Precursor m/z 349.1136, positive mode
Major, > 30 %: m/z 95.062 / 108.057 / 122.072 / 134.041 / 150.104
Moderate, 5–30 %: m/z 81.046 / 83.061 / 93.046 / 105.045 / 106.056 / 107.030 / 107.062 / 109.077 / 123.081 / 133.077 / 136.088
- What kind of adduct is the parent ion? [M+H]+
- State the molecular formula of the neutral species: C16H17FN4O2S
- Fragment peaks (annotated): 134.041 C8H5FN+; 107.030 C7H4F+; 105.045 C6H5N2+; 83.061 C4H7N2+
- Structure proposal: c1nn(C)cc1C1CCCN1S(=O)(=O)Cc1cc(C#N)ccc1F
- Record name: 4-fluoro-3-({[2-(1-methyl-1H-pyrazol-4-yl)pyrrolidin-1-yl]sulfonyl}methyl)benzonitrile
- Instrument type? Bruker timsTOF Pro 2
- Energy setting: 60 eV
- CCS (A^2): 170.1
